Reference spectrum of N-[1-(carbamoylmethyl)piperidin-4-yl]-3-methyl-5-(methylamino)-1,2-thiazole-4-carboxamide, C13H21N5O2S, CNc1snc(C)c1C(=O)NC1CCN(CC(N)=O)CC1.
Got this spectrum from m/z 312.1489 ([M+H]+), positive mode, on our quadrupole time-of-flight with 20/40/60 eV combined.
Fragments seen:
High:
155.028 [C6H7N2OS+] 158.130 [C7H16N3O+]
Mid:
312.148 [C13H22N5O2S+] 141.103 [C7H13N2O+] 86.006 96.081 [C6H10N+] 82.029 [C4H4NO+] 114.001
Collision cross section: 174.2
